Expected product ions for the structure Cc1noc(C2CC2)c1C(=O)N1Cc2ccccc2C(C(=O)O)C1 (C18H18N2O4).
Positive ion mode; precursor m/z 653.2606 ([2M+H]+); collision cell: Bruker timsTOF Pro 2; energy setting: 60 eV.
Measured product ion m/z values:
69.034:71 82.028:88 94.067:91 122.060:55 132.083:42 133.084:93 150.054:999 165.055:55 176.071:36 281.118:53 281.128:86 327.136:83
